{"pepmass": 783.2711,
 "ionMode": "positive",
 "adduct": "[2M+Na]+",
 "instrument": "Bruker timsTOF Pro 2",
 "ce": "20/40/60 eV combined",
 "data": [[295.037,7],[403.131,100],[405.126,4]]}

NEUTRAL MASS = 380.1406
FORMULA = C18H24N2O5S
GROUPS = amide, methoxy, sulfonamide, benzene ring
SMILES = COc1ccc(S(N)(=O)=O)c(OC)c1C(=O)N1CC2(CCC2)C1C1CC1
NAME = 3-{1-cyclopropyl-2-azaspiro[3.3]heptane-2-carbonyl}-2,4-dimethoxybenzene-1-sulfonamide
